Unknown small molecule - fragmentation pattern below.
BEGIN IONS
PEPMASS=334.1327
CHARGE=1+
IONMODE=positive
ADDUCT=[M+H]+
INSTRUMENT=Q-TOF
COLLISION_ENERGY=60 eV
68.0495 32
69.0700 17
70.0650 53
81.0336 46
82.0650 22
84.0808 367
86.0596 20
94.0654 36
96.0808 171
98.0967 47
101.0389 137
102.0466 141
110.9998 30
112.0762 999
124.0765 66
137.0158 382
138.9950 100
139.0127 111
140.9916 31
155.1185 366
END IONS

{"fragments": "155.1185 C8H15N2O+, 124.0765 C7H10NO+, 112.0762 C6H10NO+, 98.0967 C6H12N+, 96.0808 C6H10N+, 84.0808 C5H10N+, 81.0336 C5H5O+, 70.0650 C4H8N+", "formula": "C17H20ClN3O2", "rdbe": "9", "groups": "amide, tertiary amine, benzene ring, piperidine, aryl chloride", "smiles": "CNC(=O)C1CCCN(Cc2ncc(-c3ccccc3Cl)o2)C1"}
